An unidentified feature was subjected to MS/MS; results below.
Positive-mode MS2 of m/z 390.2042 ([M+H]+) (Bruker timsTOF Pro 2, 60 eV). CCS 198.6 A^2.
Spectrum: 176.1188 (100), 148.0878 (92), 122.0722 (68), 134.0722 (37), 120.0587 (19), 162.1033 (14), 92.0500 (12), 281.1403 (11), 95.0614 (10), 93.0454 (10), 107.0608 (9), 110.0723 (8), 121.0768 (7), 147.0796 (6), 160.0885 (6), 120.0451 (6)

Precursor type [M+H]+; M(neutral) = 390.2042 - 1.0073 = 389.1969 Da.
Elemental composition C21H23N7O (+1.3 ppm, RDBE 14), picked from 70 formulas within 10 ppm.
Taking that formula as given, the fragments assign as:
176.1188 C10H14N3+, loss of C11H10N4O
162.1033 C9H12N3+, loss of C12H12N4O
148.0878 C8H10N3+, loss of C13H14N4O
134.0722 C7H8N3+, loss of C14H16N4O
122.0722 C6H8N3+, loss of C15H16N4O
Product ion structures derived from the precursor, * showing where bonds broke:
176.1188 *C1CCCN(c2ccc(C)nn2)C1
Formula C21H23N7O - structure Cc1ccc(N2CCCC(Nc3ccc(C(=O)Nc4ccccc4)nn3)C2)nn1.
